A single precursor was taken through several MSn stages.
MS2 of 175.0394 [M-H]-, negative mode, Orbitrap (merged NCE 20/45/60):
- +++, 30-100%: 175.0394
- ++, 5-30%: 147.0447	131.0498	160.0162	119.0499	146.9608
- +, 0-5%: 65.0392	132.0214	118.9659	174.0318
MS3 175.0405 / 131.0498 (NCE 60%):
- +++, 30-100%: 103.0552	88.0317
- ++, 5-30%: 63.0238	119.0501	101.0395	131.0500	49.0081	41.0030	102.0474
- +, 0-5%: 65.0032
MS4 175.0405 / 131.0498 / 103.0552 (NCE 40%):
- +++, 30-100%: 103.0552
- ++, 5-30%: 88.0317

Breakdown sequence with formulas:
C10H7O3-, minus CO2 gives C9H7O-, minus CO gives C8H7-
{"formula": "C10H8O3", "class": "Hydroxycoumarins", "smiles": "c1(O)ccc2oc(=O)cc(C)c2c1", "name": "6-Hydroxy-4-methylcoumarin"}
